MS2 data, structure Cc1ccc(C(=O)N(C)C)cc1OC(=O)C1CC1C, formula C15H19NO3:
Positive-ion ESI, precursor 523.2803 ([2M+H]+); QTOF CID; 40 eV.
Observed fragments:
(83.0484,7); (180.1009,17);
(217.0879,2); (262.1424,100)
CCS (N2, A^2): 221.4
